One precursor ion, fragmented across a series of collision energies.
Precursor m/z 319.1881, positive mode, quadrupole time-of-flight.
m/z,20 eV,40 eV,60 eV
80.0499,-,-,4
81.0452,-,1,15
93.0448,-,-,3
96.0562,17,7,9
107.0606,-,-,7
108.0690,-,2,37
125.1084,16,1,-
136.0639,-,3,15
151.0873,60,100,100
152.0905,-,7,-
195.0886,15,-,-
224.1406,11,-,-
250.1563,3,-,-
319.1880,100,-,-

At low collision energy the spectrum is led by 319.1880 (C15H23N6O2+); at high energy, 151.0873 (C8H11N2O+) takes over.
- The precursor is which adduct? [M+H]+
- Elemental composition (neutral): C15H22N6O2
- Deduced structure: COC1CC(c2ncn[nH]2)N(C(=O)c2cc(C(C)C)nn2C)C1
